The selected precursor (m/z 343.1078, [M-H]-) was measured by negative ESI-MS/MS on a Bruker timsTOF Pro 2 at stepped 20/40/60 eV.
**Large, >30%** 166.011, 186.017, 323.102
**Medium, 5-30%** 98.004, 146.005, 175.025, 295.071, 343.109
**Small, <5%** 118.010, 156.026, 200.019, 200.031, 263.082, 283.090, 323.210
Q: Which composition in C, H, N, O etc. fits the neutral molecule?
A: C16H16F4N2O2
Q: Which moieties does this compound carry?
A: amide, benzene ring, pyrrolidine, trifluoromethyl, aryl fluoride
Q: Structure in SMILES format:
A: O=C(Nc1cc(C(F)(F)F)ccc1F)C1CCCN1C(=O)C1CC1
